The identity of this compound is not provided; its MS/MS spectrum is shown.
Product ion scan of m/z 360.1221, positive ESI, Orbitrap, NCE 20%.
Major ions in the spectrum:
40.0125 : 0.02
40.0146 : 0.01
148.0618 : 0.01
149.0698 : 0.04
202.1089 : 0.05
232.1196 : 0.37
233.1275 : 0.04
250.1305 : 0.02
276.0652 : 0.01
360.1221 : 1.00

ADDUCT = [M+H]+
FORMULA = C17H18ClN5O2
CLASS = Organoheterocyclic compounds > Pyrazolopyrimidines > Pyrazolo3,4-dpyrimidines
SMILES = Nc1ncnc2c1c(COc1cccc(Cl)c1)nn2C1CCOCC1
